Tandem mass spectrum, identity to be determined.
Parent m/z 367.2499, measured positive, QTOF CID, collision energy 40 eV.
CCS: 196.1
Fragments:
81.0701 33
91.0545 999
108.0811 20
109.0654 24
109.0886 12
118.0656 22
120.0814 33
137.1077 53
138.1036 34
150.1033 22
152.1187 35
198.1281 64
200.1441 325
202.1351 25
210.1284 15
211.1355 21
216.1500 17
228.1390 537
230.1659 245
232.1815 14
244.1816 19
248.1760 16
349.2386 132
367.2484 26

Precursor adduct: [M+H]+
MONOISOTOPIC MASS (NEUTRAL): 366.2420
Assign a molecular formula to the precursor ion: C22H31N4O+
Peak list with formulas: 349.2386 C22H29N4+, 230.1659 C14H20N3+, 228.1390 C15H18NO+, 200.1441 C14H18N+, 91.0545 C7H7+
Write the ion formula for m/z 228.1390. C15H18NO+
Neutral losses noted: H2O (water) to 349.2386
Do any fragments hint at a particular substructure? 91.0545 = benzyl/tropylium
What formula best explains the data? C22H30N4O
Double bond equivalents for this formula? 10
Substructures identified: amide; tertiary amine; benzene ring; pyrrolidine; pyrazole
Compound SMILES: CCn1nc(C)c(NC(=O)C23CCCC2CN(Cc2ccccc2)C3)c1C
